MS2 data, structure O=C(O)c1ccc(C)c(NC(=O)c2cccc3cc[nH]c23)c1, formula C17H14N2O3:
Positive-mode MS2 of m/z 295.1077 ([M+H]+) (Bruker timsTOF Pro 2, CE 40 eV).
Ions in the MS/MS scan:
- 30-100%: 144.0451 [C9H6NO+] / 116.0502 [C8H6N+]
- 5-30%: 118.0658 [C8H8N+] / 89.0394 [C7H5+]
- 0-5%: 150.0557 [C8H8NO2+] / 134.0608 [C8H8NO+] / 106.0657 [C7H8N+] / 91.0549 [C7H7+]
CCS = 171.4
